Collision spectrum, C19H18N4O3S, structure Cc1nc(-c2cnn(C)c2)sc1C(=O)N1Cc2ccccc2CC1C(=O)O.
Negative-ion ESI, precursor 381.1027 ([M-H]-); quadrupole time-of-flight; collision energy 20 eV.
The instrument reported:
m/z,相対強度,帰属
158.0610,0.12,C10H8NO-
178.0445,0.18,C8H8N3S-
230.0647,1.00,
337.1140,0.26,C18H17N4OS-
381.1047,0.30,C19H17N4O3S-
Collision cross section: 200.0
